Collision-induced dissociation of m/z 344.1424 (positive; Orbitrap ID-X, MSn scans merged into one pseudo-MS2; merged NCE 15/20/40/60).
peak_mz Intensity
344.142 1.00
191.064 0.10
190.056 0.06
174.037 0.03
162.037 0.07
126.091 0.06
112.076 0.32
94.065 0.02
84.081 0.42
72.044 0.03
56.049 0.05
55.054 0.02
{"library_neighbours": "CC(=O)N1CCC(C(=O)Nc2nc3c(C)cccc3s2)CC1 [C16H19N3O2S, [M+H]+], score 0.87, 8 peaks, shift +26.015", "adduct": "[M+H]+", "formula": "C18H21N3O2S", "fragments": "191.064 C10H11N2S+; 190.056 C10H10N2S+; 174.037 C10H8NS+; 162.037 C9H8NS+; 126.091 C7H12NO+; 112.076 C6H10NO+; 84.081 C5H10N+; 56.049 C3H6N+", "smiles": "CC(=O)N1CCC(C(=O)NCc2ccnc(-c3cccs3)c2)CC1"}
